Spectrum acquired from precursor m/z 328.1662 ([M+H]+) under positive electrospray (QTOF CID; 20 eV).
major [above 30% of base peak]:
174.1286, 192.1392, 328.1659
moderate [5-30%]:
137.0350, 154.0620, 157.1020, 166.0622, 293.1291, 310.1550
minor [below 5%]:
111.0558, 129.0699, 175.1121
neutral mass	327.1583
formula	C18H21N3O3
precursor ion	C18H22N3O3+
neutral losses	H2O (water) to 310.1550
groups	amide; alcohol; benzene ring; pyrrolidine
smiles	NC(=O)c1c[nH]c(C(=O)N2CCCC2(CO)Cc2ccccc2)c1
